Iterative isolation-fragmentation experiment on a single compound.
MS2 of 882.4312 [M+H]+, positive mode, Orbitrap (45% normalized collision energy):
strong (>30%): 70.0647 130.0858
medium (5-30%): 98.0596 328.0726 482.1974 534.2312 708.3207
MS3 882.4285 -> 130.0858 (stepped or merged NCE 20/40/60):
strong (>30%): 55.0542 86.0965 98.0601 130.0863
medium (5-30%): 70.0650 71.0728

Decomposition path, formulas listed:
C49H56N9O7+ -(C43H44N8O5)-> C6H12NO2+
1. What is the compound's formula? C49H55N9O7
2. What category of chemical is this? Carboxylic acids and derivatives / Amino acids, peptides, and analogues
3. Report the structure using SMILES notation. [nH]1c(-c2ccc3c(c2)OC(c2ccccc2)n2c-3cc3cc(-c4cnc(C5CCCN5C(=O)C(NC(=O)OC)C(C)C)[nH]4)ccc32)cnc1C1CCCN1C(=O)C(NC(=O)OC)C(C)C
4. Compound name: Elbasvir
